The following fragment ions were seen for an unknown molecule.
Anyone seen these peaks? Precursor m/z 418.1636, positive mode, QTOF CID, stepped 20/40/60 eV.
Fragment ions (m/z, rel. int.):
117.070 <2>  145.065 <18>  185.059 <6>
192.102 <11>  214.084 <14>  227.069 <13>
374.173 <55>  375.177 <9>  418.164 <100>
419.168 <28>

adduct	[M+Na]+
formula	C23H25NO5
smiles	COc1cc2c(cc1OC)C(CC(=O)O)N(C(=O)c1ccc3c(c1)CCC3)CC2
